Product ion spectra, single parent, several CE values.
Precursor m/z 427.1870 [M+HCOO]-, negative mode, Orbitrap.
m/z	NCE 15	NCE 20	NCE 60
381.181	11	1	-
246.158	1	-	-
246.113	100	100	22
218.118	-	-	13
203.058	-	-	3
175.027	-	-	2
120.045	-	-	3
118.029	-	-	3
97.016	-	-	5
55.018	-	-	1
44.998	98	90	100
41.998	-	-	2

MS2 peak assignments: 381.181 C22H25N2O4-, 246.113 C14H16NO3-, 218.118 C13H16NO2-
What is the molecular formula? C22H26N2O4
Proposed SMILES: CCCOc1ccc(CNC(=O)C2CC(=O)N(c3ccc(OC)cc3)C2)cc1
Which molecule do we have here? 1-(4-methoxyphenyl)-5-oxo-N-[(4-propoxyphenyl)methyl]pyrrolidine-3-carboxamide
